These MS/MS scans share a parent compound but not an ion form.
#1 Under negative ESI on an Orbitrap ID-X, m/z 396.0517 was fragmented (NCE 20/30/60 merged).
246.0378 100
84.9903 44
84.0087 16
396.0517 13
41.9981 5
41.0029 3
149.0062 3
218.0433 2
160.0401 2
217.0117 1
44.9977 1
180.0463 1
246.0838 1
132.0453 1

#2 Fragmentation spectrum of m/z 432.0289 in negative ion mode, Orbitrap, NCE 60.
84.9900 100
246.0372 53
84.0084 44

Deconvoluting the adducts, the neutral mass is 397.0590 from 396.0517 as [M-H]-; 397.0595 from 432.0289 as [M+Cl]-.
Q: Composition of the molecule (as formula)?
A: C18H14F3NO4S
Q: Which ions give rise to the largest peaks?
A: from the [M+Cl]- precursor, 246.0372 C13H6F2NO2-, 84.9900 CF3O-, 84.0084 C3H2NO2-
Q: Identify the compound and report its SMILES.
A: c1cc(-c2cccs2)oc1C(O)CNC(=O)c1ccc(OC(F)(F)F)cc1
